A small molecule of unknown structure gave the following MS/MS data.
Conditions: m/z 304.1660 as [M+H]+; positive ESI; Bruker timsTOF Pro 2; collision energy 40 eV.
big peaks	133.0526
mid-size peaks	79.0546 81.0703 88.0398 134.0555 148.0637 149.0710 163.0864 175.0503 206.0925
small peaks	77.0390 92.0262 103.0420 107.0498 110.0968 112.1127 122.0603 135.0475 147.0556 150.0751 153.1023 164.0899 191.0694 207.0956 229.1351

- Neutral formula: C16H21N3O3
- What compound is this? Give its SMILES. COc1ccc(-c2nnc(N(C)C3CCCCC3O)o2)cc1
- Record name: rac-(1R,2R)-2-{[5-(4-methoxyphenyl)-1,3,4-oxadiazol-2-yl](methyl)amino}cyclohexan-1-ol
